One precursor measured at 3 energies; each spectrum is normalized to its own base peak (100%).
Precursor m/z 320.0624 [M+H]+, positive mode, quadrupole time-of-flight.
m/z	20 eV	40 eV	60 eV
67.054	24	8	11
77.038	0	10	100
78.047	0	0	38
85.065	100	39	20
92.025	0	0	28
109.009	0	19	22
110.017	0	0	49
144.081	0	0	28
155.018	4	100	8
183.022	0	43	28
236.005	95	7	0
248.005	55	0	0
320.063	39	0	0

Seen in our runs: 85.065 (C5H9O+) tops the low-energy scan, 77.038 (C6H5+) tops the high-energy scan.
Assign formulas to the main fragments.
248.005 C8H10NO4S2+; 236.005 C7H10NO4S2+; 110.017 C6H6S+; 109.009 C6H5S+; 85.065 C5H9O+; 78.047 C6H6+; 77.038 C6H5+; 67.054 C5H7+
Elemental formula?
C12H17NO5S2
Translate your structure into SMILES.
CS(=O)(=O)c1ccc(S(=O)(=O)NCC2CCCO2)cc1
